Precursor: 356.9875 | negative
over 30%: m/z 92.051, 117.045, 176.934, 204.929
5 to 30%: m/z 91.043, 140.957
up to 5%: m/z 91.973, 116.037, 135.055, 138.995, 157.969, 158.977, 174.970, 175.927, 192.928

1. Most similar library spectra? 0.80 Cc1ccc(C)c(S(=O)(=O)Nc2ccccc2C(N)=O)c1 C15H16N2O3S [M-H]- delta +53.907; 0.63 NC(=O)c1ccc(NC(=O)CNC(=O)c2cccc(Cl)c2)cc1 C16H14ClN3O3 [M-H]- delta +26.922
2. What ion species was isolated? [M-H]-
3. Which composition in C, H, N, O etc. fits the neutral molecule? C14H12Cl2N2O3S
4. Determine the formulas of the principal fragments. 204.929 C7H3Cl2OS-, 176.934 C6H3Cl2S-, 117.045 C7H5N2-
5. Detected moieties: amide; aniline nitrogen; sulfonamide; benzene ring; aryl chloride
6. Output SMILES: Cc1cc(Cl)c(Cl)cc1S(=O)(=O)Nc1ccccc1C(N)=O
7. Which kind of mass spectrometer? Bruker timsTOF Pro 2
8. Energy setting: 60 eV
9. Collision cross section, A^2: 172.5
